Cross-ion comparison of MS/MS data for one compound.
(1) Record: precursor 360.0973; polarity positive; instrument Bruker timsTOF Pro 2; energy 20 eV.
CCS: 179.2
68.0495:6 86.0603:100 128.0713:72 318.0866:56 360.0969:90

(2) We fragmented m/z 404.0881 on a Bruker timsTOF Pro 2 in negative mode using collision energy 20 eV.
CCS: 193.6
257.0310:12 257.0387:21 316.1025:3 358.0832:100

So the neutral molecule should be 359.0900 from 360.0973 as [M+H]+; 359.0899 from 404.0881 as [M+HCOO]-.
Question: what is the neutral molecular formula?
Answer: C15H13F4N3O3
Question: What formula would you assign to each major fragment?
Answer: from the [M+H]+ precursor, 318.0866 C13H12F4N3O2+; 128.0713 C6H10NO2+; 86.0603 C4H8NO+; 68.0495 C4H6N+
Question: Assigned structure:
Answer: CC(=O)N1CC(O)CC1c1nc(-c2cc(F)ccc2C(F)(F)F)no1
